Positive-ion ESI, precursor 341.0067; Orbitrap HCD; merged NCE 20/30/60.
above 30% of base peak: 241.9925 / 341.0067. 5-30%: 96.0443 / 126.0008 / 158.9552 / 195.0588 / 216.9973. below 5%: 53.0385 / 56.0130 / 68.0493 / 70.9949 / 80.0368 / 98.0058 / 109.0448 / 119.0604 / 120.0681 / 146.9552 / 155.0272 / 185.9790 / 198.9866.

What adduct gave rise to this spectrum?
[M+H]+
Formula:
C12H13BrN4OS
Identify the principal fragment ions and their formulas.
241.9925 C8H9BrN3O+, 195.0588 C9H11N2OS+, 158.9552 C4H4BrN2+, 155.0272 C6H7N2OS+, 126.0008 C5H4NOS+, 119.0604 C7H7N2+, 98.0058 C4H4NS+, 96.0443 C5H6NO+
Can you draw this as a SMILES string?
Cc1ncsc1C(=O)N1CC(Cn2cc(Br)cn2)C1
